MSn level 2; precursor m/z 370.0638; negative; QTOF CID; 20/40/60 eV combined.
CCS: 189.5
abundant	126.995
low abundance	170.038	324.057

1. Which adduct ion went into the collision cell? [M+HCOO]-
2. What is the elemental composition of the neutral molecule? C14H16ClN3O2S
3. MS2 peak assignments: 126.995 C6H4ClO-
4. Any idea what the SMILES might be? c1(Cl)ccc(OCCNC(=O)NCc2scnc2C)cc1
